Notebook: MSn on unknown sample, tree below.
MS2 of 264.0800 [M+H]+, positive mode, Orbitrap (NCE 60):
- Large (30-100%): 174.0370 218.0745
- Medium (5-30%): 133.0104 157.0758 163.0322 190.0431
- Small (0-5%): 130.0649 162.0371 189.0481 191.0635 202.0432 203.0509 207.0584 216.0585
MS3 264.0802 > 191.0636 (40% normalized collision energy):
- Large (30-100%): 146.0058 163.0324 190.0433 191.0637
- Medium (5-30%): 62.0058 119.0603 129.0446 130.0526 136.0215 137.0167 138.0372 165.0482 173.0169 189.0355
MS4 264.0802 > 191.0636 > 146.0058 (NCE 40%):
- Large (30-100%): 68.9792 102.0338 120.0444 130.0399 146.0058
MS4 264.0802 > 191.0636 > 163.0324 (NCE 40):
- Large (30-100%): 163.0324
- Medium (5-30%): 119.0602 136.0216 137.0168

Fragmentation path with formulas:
C12H14N3O2S+ -(C2H3NO2)-> C10H11N2S+ -(C2H7N)-> C8H4NS+
C12H14N3O2S+ -(C2H3NO2)-> C10H11N2S+ -(C2H4)-> C8H7N2S+
Formula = C12H13N3O2S
Smiles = C1CCCc2c1sc1ncnc(NCC(=O)O)c21
